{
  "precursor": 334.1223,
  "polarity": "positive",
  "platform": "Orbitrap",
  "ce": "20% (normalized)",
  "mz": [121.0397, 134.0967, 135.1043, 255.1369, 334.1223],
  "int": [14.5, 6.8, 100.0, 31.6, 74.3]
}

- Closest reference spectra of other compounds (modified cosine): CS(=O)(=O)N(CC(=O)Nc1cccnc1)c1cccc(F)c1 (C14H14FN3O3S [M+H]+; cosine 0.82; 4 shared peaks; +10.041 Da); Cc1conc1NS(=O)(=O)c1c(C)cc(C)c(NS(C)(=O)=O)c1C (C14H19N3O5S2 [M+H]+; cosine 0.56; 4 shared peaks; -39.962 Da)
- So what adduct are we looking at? [M+H]+
- Possible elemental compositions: C16H19N3O3S (+0.9 ppm), C11H20ClN7OS (+3.5 ppm), C9H13F6N7 (+4.1 ppm), C13H17F2N3O5 (+4.2 ppm), C21H16FNO2 (-4.5 ppm); 35 CHNOPSFCl formulas within 5 ppm
- Assigned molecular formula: C16H19N3O3S
- Top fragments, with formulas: 255.1369 C15H17N3O+; 135.1043 C9H13N+; 121.0397 C6H5N2O+
- Compute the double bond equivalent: 9
- SMILES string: N(C(=O)CN(c1cc(C)ccc1C)S(C)(=O)=O)c1cccnc1
